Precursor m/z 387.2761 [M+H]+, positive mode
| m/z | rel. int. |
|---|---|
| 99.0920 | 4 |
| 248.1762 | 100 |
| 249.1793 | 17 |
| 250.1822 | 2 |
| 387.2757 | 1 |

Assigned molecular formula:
C22H34N4O2
Which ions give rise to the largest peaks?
248.1762 C14H22N3O+; 99.0920 C5H11N2+
Structure, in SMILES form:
CCc1ccccc1NC(=O)CN1CCN(C(=O)NC2CCC(C)CC2)CC1
Instrument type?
Bruker timsTOF Pro 2
Energy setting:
20 eV
CCS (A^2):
209.6
